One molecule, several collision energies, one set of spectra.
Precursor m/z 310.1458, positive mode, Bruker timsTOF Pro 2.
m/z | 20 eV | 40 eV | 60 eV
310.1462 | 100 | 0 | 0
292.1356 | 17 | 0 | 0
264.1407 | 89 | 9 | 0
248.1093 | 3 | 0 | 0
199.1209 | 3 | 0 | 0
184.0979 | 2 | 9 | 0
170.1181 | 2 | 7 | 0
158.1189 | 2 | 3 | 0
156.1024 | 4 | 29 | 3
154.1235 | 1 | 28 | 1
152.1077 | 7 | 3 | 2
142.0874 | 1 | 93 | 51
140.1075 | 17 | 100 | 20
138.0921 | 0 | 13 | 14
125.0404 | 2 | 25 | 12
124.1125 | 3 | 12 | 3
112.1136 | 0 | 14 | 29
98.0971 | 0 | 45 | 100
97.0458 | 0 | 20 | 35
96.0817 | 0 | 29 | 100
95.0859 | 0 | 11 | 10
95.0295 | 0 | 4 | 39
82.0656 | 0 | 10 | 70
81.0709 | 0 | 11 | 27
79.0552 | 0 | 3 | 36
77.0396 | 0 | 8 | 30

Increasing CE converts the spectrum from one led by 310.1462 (C16H21FNO4+) to one led by 96.0817 (C6H10N+).
adduct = [M+H]+
fragments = 292.1356 C16H19FNO3+; 264.1407 C15H19FNO2+; 156.1024 C8H14NO2+; 154.1235 C9H16NO+; 142.0874 C7H12NO2+; 140.1075 C8H14NO+; 125.0404 C7H6FO+; 124.1125 C8H14N+
formula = C16H20FNO4
smiles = c1(F)ccccc1OCC(=O)N1CCCC(CC(=O)O)CC1
